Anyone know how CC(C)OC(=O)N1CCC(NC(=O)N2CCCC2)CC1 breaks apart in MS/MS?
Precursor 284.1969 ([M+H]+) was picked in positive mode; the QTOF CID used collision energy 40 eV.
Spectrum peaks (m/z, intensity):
ProductMz,Height (%),ion
72.081,13,C4H10N+
82.065,3,C5H8N+
84.081,20,C5H10N+
98.060,100,C5H8NO+
99.058,15,
115.087,6,C5H11N2O+
127.087,34,C6H11N2O+
128.071,3,C6H10NO2+
224.140,3,C11H18N3O2+
